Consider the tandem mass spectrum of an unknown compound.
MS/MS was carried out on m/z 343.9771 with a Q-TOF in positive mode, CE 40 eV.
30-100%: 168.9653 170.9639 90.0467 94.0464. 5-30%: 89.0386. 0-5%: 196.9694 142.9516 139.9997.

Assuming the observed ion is [M+H]+, M is 343.9771 - 1.0073 = 342.9698 Da.
Allowing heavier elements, C10H12BrF2NO3S fits at +2.6 ppm (RDBE 4).
Product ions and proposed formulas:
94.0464 C3H6F2N+, loss of C7H7BrO3S
90.0467 C7H6+, loss of C3H7BrF2NO3S
89.0386 C7H5+, loss of C3H8BrF2NO3S
Structural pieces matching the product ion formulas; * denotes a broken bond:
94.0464 *CC(F)(F)CN*
90.0467 *c1cccc(*)c1C
89.0386 *c1cccc(*)c1C
Formula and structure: C10H12BrF2NO3S; Cc1c(Br)cccc1S(=O)(=O)NCC(F)(F)CO
